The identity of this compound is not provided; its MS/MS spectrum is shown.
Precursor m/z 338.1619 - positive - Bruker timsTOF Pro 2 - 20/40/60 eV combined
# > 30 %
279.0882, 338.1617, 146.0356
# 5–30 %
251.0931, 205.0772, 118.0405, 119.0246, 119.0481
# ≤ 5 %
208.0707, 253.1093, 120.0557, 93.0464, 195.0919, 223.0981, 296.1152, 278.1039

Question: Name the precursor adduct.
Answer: [M+H]+
Question: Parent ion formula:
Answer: C18H20N5O2+
Question: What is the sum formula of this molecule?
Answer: C18H19N5O2
Question: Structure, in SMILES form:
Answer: Cc1ccc(NC(=O)c2ccc3nncn3c2)cc1C(=O)NC(C)C
